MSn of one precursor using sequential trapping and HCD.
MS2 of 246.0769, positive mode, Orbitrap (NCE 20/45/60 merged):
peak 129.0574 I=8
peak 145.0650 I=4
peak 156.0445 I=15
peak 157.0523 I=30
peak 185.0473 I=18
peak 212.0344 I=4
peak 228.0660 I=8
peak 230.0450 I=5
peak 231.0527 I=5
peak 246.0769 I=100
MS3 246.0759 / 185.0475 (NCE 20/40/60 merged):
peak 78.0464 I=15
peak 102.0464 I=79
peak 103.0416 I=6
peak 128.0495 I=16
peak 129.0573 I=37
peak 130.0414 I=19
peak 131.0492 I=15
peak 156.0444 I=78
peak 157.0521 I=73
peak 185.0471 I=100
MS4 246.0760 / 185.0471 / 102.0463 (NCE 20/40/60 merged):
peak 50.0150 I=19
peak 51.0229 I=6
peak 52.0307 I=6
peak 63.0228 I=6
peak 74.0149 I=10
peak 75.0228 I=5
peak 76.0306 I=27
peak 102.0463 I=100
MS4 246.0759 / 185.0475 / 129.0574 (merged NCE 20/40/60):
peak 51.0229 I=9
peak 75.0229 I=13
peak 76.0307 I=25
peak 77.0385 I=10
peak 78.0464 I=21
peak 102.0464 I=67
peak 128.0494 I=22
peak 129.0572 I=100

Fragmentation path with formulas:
C13H12NO4+, minus C2H5O2 gives C11H7NO2+, minus C2O2 gives C9H7N+
Adduct: [M+H]+
Formula: C13H11NO4
Smiles: COc1ccccc1-c1ccc(C(=O)O)c(=O)[nH]1
